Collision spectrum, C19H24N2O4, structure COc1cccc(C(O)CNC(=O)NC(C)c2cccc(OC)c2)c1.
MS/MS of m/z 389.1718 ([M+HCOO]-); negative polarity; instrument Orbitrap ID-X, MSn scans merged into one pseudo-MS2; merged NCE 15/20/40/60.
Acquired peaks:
#m/z (Th)	RelativeIntensity
44.998	100
343.166	22
192.066	7
389.172	4
41.998	3
180.038	2
166.087	2
